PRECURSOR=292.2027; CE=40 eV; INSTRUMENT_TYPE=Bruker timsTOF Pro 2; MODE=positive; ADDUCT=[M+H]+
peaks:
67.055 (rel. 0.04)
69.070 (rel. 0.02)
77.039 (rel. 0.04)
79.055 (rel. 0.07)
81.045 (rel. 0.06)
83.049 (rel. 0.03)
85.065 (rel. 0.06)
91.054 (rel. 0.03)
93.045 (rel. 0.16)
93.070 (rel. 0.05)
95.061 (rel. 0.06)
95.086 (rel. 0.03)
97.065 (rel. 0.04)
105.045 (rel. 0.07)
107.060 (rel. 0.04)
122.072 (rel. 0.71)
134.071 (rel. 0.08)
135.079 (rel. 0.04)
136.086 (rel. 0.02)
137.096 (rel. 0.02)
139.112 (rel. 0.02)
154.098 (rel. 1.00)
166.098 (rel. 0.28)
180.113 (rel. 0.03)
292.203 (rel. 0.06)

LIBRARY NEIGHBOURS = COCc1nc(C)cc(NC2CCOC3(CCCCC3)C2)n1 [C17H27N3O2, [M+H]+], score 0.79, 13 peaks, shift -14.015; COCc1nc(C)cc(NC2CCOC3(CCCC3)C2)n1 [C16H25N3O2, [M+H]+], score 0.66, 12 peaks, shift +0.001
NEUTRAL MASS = 291.1947
FORMULA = C16H25N3O2
RDBE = 6
SMILES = COCc1nc(C)cc(NC(C2CC2)C2CCCCO2)n1
